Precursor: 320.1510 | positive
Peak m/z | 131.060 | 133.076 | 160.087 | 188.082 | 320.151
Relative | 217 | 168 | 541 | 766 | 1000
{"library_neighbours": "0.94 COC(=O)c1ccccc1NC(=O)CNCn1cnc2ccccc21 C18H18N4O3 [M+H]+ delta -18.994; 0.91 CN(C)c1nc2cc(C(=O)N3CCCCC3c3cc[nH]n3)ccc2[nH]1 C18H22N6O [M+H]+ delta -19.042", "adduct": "[M+H]+", "neutral_mass": "319.1433", "formula": "C18H17N5O", "fragments": "188.082 C10H10N3O+; 160.087 C9H10N3+; 131.060 C8H7N2+", "smiles": "Cc1nc2ccccc2n1Cc1nc2ccccc2n1CC(N)=O", "instrument": "Orbitrap ID-X", "collision_energy": "NCE 20"}
